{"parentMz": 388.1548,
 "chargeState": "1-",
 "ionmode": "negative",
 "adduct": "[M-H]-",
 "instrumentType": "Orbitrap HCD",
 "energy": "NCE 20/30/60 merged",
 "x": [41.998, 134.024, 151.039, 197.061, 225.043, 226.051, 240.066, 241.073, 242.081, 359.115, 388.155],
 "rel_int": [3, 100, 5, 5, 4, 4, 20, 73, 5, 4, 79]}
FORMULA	C24H23NO4
SMILES	CCC(Oc1cccc(NC(=O)c2cccc(OC)c2)c1)C(=O)c1ccccc1
NAME	N-[3-(1-benzoylpropoxy)phenyl]-3-methoxybenzamide
